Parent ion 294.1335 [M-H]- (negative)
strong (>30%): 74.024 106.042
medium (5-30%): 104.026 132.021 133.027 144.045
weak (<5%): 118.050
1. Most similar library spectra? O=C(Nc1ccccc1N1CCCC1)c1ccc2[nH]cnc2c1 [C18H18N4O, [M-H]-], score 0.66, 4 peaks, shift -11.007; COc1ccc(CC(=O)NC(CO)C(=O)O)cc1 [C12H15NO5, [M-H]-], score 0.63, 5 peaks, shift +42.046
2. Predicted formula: C15H21NO5
3. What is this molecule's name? (2S,3R)-3-hydroxy-2-{2-[3-(propan-2-yloxy)phenyl]acetamido}butanoic acid
4. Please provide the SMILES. c1(OC(C)C)cccc(CC(=O)NC(C(=O)O)C(C)O)c1
5. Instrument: Bruker timsTOF Pro 2
6. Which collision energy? 60 eV
7. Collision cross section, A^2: 240.4
